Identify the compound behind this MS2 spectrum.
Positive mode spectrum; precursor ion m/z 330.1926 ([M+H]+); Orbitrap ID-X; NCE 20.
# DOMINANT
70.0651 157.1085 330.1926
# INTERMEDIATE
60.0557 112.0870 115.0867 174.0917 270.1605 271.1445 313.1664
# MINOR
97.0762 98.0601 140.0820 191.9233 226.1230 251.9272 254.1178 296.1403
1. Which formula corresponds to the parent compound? C17H23N5O2
2. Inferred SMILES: COc1cc(NC(=O)C(N)CCCN=C(N)N)cc2ccccc12
3. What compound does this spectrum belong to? H-Arg-4MbetaNA
